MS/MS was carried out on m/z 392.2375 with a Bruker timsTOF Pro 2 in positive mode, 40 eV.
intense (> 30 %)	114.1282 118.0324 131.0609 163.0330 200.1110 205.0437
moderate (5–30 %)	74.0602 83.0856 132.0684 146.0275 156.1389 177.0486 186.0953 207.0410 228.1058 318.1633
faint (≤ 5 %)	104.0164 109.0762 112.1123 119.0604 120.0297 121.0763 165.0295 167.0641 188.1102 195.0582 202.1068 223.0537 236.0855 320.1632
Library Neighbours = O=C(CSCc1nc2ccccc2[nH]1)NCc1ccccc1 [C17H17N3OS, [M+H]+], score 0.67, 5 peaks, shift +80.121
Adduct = [M+H]+
Neutral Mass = 391.2293
Candidate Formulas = C21H33N3O2S (+2.2 ppm), C20H35ClFNO3 (+3.3 ppm), C23H31F2NO2 (-5.3 ppm); 44 CHNOPSFCl formulas within 10 ppm
Formula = C21H33N3O2S
Precursor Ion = C21H34N3O2S+
Fragments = 205.0437 C10H9N2OS+, 200.1110 C10H18NOS+, 163.0330 C8H7N2S+
Smiles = CN(C(=O)CSCC(=O)Nc1ccccc1NC(C)(C)C)C1CCCCC1
